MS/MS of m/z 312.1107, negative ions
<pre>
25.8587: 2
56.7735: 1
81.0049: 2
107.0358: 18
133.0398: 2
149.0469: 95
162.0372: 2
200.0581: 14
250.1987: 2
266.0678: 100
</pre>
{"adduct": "[M-H]-", "candidate_formulas": "C10H18F3N5OS (-1.4 ppm), C15H15N5O3 (+1.6 ppm), C9H16N9O2P (+4.9 ppm), C8H20FN7OS2 (+8.0 ppm); 35 CHNOPSFCl formulas within 10 ppm", "formula": "C15H15N5O3", "fragments": "266.0678 C13H8N5O2-; 149.0469 C6H5N4O-; 107.0358 C4H3N4-", "smiles": "CCOC(=O)Nc1cccc(Oc2cc(C)nc3ncnn23)c1", "instrument": "Bruker timsTOF Pro 2", "collision_energy": "20/40/60 eV combined", "ccs": "186.9"}
